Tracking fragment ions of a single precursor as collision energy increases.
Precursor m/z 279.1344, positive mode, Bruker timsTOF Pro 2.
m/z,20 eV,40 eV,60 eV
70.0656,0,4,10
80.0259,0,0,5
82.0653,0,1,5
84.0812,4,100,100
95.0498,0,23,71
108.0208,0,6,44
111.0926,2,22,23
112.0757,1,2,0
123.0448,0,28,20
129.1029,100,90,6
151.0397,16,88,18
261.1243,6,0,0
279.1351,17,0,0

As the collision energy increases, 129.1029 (C6H13N2O+) gives way to 84.0812 (C5H10N+) as the dominant ion.
Determine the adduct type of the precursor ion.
[M+H]+
For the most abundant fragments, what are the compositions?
151.0397 C8H7O3+, 129.1029 C6H13N2O+, 123.0448 C7H7O2+, 111.0926 C6H11N2+, 108.0208 C6H4O2+, 95.0498 C6H7O+, 84.0812 C5H10N+
Q: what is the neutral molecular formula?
C14H18N2O4
Assigned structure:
COc1ccc(O)c(C(=O)NC2CCCN(C)C2=O)c1
